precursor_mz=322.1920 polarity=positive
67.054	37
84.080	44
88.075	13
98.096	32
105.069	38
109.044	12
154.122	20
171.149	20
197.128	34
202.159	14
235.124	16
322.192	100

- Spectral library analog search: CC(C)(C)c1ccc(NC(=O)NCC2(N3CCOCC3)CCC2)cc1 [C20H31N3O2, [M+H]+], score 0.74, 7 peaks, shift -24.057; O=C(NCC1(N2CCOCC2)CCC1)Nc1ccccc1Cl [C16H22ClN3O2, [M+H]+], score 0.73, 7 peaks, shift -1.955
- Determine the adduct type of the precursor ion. [M+H]+
- Possible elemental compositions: C17H24FN3O2 (-1.7 ppm), C10H21F2N9O (+3.1 ppm), C12H27N5O3S (+3.9 ppm); 9 CHNOPSFCl formulas within 5 ppm
- Identify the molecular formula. C17H24FN3O2
- Which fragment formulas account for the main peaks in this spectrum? 197.128 C10H17N2O2+, 105.069 C8H9+, 98.096 C6H12N+, 84.080 C5H10N+, 67.054 C5H7+
- Any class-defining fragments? 109.044 = fluorobenzyl
- Functional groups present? tertiary amine, urea, benzene ring, morpholine, aryl fluoride
- Connectivity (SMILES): O=C(NCc1ccc(F)cc1)NCC1(N2CCOCC2)CCC1
- MS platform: Orbitrap ID-X
- CE: NCE 20/30/60 merged
